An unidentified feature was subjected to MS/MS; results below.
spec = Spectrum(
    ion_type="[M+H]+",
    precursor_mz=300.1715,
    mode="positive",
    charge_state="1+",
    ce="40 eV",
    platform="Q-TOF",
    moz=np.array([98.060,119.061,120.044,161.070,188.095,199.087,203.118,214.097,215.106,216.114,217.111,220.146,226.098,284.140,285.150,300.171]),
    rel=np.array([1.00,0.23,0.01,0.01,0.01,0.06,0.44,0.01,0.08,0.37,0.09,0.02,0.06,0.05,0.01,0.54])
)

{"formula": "C17H21N3O2", "smiles": "CCc1cc(=O)[nH]c(-c2cccc(NC(=O)C(C)(C)C)c2)n1"}
